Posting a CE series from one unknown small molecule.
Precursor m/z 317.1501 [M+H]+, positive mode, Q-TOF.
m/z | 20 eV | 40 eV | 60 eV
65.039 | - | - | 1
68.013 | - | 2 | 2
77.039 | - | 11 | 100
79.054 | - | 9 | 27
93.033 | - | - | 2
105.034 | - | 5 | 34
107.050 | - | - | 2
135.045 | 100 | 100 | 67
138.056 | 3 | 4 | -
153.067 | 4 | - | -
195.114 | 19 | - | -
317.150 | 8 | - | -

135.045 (C8H7O2+) rules the low-energy spectrum, and 77.039 (C6H5+) rules the high-energy one.
{"fragments": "195.114 C10H15N2O2+, 135.045 C8H7O2+, 105.034 C7H5O+, 79.054 C6H7+, 77.039 C6H5+", "formula": "C17H20N2O4", "smiles": "CCN(Cc1cccc2c1OCO2)C(=O)c1cc(C(C)C)no1", "name": "N-[(1,3-dioxaindan-4-yl)methyl]-N-ethyl-3-(propan-2-yl)-1,2-oxazole-5-carboxamide"}
